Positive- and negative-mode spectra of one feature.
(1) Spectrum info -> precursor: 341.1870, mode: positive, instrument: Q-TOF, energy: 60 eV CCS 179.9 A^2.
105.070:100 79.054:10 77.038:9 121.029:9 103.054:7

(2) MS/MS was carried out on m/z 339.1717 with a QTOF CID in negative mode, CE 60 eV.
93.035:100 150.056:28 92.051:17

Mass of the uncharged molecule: 340.1797 from 341.1870 as [M+H]+; 340.1790 from 339.1717 as [M-H]-.
FORMULA	C20H24N2O3
FRAGMENTS	from the [M-H]- precursor, 150.056 C8H8NO2-; 93.035 C6H5O-; 92.051 C6H6N-
SMILES	CNC(=O)c1ccccc1OCC(=O)NC(C)Cc1ccccc1C
